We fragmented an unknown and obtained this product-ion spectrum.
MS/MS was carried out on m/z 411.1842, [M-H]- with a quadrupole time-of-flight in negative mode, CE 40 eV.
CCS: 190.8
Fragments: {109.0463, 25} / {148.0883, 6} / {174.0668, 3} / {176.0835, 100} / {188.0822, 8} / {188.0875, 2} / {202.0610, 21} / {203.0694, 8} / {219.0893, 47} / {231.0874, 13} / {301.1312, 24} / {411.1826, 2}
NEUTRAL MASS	412.1911
FRAGMENTS	301.1312 C15H17N4O3-; 219.0893 C10H11N4O2-; 202.0610 C10H8N3O2-; 176.0835 C9H10N3O-; 109.0463 C7H6F-
FORMULA	C22H25FN4O3
RDBE	12
GROUPS	amide; alcohol; benzene ring; piperidine; pyrazole; pyrimidine; aryl fluoride
SMILES	Cc1nc2cc(=O)[nH]n2c(C)c1CC(=O)N1CCC(O)(Cc2ccc(F)cc2)CC1
